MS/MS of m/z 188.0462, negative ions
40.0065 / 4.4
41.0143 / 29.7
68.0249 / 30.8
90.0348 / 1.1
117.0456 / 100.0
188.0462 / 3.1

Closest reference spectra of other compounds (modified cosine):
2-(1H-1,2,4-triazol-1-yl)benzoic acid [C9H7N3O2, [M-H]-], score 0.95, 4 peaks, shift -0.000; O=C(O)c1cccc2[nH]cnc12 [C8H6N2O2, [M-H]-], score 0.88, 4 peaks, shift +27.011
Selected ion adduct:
[M-H]-
Top-ranked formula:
C9H7N3O2
Give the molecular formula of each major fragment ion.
68.0249 C2H2N3-
Detected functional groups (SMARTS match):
carboxylic acid; benzene ring
Can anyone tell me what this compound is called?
4-(4H-1,2,4-triazol-4-yl)benzoic acid
Deduced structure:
O=C(O)c1ccc(-n2cnnc2)cc1
Instrument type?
Orbitrap ID-X, MSn scans merged into one pseudo-MS2
Which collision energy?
NCE 20/30/40/60 merged
